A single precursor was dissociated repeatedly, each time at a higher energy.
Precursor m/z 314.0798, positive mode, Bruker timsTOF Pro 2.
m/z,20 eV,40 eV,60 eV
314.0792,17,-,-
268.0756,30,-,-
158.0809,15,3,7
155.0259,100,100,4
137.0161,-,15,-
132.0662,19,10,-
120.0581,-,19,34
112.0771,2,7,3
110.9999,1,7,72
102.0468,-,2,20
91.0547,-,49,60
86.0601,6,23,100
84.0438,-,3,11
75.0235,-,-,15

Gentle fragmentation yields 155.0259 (C8H8ClO+) as the main ion, while stronger fragmentation makes 86.0601 (C4H8NO+) the main ion.
PRECURSOR_TYPE:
[M+H]+
Product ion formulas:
268.0756 C13H15ClNO3+; 158.0809 C7H12NO3+; 155.0259 C8H8ClO+; 137.0161 C8H6Cl+; 132.0662 C5H10NO3+; 110.9999 C6H4Cl+; 102.0468 C8H6+; 91.0547 C7H7+
State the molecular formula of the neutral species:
C14H16ClNO5
Translate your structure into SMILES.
CC(Oc1ccccc1Cl)C(=O)N1CCOCC1C(=O)O
